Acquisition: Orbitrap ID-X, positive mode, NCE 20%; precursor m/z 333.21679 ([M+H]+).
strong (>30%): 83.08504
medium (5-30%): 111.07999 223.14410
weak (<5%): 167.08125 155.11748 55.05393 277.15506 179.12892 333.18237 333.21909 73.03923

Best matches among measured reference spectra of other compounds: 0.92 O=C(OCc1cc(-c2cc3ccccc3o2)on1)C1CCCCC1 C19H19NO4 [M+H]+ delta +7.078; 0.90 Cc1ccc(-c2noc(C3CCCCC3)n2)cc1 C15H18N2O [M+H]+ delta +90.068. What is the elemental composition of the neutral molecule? C19H28N2O3. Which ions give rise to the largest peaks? 277.15506 C15H21N2O3+, 223.14410 C12H19N2O2+, 167.08125 C8H11N2O2+, 155.11748 C8H15N2O+, 111.07999 C7H11O+, 83.08504 C6H11+, 55.05393 C4H7+. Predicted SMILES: CC(C)(C)c1ccc(OCC(=O)NNC(=O)C2CCCCC2)cc1.
